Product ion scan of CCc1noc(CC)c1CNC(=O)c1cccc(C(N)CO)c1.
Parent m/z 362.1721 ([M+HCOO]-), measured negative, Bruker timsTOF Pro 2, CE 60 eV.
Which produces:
peakList:
  - [96.045, 9]
  - [98.060, 4]
  - [104.051, 3]
  - [109.052, 16]
  - [147.055, 100]
  - [149.072, 15]
  - [198.068, 13]
Collision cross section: 197.9
